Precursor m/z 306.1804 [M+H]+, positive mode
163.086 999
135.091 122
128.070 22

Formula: C16H23N3O3
Precursor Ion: C16H24N3O3+
Fragments: 163.086 C9H11N2O+; 135.091 C8H11N2+
Groups: carboxylic acid, amide, piperidine, pyrazole
Smiles: CCn1cc(C(=O)N2CCCCC2CC(=O)O)c(C2CC2)n1
Instrument: Orbitrap ID-X
Collision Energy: NCE 30
